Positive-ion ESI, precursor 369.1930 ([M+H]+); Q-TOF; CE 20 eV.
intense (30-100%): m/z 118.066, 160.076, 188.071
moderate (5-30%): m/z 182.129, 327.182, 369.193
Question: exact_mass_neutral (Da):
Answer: 368.1848
Question: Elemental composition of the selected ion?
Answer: C20H25N4O3+
Question: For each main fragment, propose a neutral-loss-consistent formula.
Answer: 327.182 C18H23N4O2+, 188.071 C11H10NO2+, 182.129 C9H16N3O+, 160.076 C10H10NO+, 118.066 C8H8N+
Question: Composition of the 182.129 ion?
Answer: C9H16N3O+
Question: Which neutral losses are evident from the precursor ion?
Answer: C2H2O (ketene) to 327.182
Question: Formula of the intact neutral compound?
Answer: C20H24N4O3
Question: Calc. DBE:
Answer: 11
Question: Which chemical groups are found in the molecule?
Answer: amide, tertiary amine, benzene ring, piperazine
Question: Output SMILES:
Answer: CC(=O)N1c2ccccc2CC1C(=O)N1CCN(Cc2cc(C)no2)CC1
Question: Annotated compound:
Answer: 1-[(2S)-2-{4-[(3-methyl-1,2-oxazol-5-yl)methyl]piperazine-1-carbonyl}-2,3-dihydro-1H-indol-1-yl]ethan-1-one
